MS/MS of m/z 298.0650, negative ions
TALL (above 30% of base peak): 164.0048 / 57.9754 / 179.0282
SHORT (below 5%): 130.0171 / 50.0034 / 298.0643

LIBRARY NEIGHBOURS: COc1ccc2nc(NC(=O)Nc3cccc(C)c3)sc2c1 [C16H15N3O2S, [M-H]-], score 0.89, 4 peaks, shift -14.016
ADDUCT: [M-H]-
CANDIDATE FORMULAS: C15H13N3O2S (-1.9 ppm), C16H14NO3P (+3.8 ppm), C23H9N (-4.1 ppm), C8H13N9S2 (-4.2 ppm), C11H16ClF2NO4 (-4.4 ppm); 24 CHNOPSFCl formulas within 5 ppm
FORMULA: C15H13N3O2S
PRECURSOR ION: C15H12N3O2S-
CLASS: Benzene and substituted derivatives / N-phenylureas
SMILES: COc1ccc2nc(NC(=O)Nc3ccccc3)sc2c1
NAME: Frentizole
INSTRUMENT: Orbitrap ID-X, MSn scans merged into one pseudo-MS2
COLLISION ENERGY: stepped or merged NCE 15/20/40/60
